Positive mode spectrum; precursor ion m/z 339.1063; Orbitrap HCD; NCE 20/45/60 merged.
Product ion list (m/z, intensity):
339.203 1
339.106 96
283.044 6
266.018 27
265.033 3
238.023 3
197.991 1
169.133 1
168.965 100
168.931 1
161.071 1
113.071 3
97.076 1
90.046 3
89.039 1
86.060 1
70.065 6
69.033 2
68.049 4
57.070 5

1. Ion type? [M+H]+
2. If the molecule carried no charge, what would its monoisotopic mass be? 338.0994
3. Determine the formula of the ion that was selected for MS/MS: C16H24BrN2O+
4. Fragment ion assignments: 283.044 C12H16BrN2O+; 266.018 C12H13BrNO+; 168.965 C7H6Br+
5. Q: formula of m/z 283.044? C12H16BrN2O+
6. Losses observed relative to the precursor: C4H8 (butene) to 283.044
7. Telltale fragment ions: 70.065 = pyrrolinium (proline/pyrrolidine immonium), 57.070 = butyl cation
8. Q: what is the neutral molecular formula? C16H23BrN2O
9. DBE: 6
10. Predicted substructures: amide, tertiary amine, benzene ring, pyrrolidine, aryl bromide
11. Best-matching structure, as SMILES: CC(C)(C)NC(=O)C1CCN(Cc2ccccc2Br)C1
